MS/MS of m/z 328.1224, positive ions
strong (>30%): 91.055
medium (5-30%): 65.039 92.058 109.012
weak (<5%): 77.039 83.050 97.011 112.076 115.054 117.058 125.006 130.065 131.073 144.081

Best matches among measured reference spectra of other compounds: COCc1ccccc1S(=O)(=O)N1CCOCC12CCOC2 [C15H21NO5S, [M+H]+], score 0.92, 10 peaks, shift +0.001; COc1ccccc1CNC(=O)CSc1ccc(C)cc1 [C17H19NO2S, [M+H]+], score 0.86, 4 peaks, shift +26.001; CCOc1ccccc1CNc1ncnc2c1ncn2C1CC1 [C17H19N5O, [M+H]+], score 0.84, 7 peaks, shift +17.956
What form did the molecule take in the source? [M+H]+
What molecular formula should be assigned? C15H21NO5S
Interpreted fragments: 109.012 C6H5S+; 97.011 C5H5S+; 91.055 C7H7+; 77.039 C6H5+; 65.039 C5H5+
Please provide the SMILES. COCc1ccccc1S(=O)(=O)N1CCOC2(CCOC2)C1
MS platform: Bruker timsTOF Pro 2
CE: 60 eV
